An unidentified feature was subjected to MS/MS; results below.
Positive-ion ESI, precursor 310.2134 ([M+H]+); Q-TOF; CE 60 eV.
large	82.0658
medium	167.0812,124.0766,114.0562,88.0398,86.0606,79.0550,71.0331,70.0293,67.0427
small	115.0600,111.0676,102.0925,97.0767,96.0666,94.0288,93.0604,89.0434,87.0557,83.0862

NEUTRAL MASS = 309.2052
FRAGMENTS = 114.0562 C5H8NO2+; 88.0398 C3H6NO2+; 86.0606 C4H8NO+; 82.0658 C5H8N+; 70.0293 C3H4NO+
FORMULA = C16H27N3O3
SMILES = Cc1noc(C)c1CCNC(=O)N1CCOCC1CC(C)C
NAME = N-[2-(3,5-dimethyl-1,2-oxazol-4-yl)ethyl]-3-(2-methylpropyl)morpholine-4-carboxamide
